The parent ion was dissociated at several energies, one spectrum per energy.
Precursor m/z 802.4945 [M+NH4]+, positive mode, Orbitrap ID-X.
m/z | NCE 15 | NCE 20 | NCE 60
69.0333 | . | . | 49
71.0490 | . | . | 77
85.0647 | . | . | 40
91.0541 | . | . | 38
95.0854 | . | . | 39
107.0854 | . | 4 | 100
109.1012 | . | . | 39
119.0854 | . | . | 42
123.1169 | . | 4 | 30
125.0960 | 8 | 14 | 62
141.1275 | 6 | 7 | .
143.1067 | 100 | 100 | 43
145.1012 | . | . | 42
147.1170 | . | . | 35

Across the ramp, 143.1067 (C8H15O2+) is the base peak at the low end and 107.0854 (C8H11+) at the high end.
Can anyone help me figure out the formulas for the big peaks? 147.1170 C11H15+, 145.1012 C11H13+, 143.1067 C8H15O2+, 125.0960 C8H13O+, 123.1169 C9H15+, 119.0854 C9H11+, 109.1012 C8H13+, 107.0854 C8H11+
State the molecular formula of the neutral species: C41H68O14
What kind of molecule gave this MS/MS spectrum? Lipids and lipid-like molecules > Steroids and steroid derivatives > Steroidal glycosides
Tentative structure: CC(C)(O)C1CCC(C)(C2C(O)CC3(C)C4CC(O)C5C(C)(C)C(OC6OCC(O)C(O)C6OC6OC(CO)C(O)C(O)C6O)CCC56CC46CCC23C)O1
Identity: Astragaloside III
